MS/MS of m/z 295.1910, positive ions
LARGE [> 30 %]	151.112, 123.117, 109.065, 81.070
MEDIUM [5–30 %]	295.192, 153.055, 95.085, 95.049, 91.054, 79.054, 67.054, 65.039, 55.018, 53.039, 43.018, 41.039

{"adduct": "[M+H]+", "candidate_formulas": "C10H26N6O2S (-0.2 ppm), C8H20F2N10 (-1.1 ppm), C14H27FO5 (-1.8 ppm), C17H26O4 (+2.1 ppm), C15H28F2OS (+2.8 ppm); 8 CHNOPSFCl formulas within 5 ppm", "formula": "C17H26O4", "instrument": "Orbitrap ID-X, MSn scans merged into one pseudo-MS2", "collision_energy": "merged NCE 15/20/40/60"}
